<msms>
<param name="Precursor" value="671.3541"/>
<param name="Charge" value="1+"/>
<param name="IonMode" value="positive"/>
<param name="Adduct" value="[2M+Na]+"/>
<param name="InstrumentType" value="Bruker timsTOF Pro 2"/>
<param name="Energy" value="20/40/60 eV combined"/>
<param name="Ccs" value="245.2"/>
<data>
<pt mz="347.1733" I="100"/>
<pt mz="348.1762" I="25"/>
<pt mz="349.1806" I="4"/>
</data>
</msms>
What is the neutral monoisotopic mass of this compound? 324.1838. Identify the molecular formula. C20H24N2O2. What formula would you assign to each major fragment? 347.1733 C20H24N2NaO2+.
